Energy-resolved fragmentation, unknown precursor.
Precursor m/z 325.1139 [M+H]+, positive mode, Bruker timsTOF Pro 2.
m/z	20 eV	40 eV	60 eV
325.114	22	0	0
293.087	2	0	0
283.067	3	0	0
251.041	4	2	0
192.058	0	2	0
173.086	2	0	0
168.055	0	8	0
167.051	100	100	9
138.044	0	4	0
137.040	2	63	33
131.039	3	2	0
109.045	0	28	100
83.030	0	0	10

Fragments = 137.040 C8H6FO+; 109.045 C7H6F+
Formula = C14H17FN4O2S
Smiles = COC(=O)c1cc(F)ccc1CSc1nnc(N)n1C(C)C
